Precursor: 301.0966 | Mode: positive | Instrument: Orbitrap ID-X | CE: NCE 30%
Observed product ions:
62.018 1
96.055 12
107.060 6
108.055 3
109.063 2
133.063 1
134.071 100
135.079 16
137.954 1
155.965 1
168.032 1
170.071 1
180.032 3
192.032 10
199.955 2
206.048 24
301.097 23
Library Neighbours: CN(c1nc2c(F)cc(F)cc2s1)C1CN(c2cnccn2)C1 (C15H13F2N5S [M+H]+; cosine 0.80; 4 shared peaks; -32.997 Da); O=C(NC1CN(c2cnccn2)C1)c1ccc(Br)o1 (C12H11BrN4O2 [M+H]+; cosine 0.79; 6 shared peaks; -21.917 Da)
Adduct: [M+H]+
Formula: C14H13ClN6
Smiles: CN(c1ncc(C#N)cc1Cl)C1CN(c2cnccn2)C1
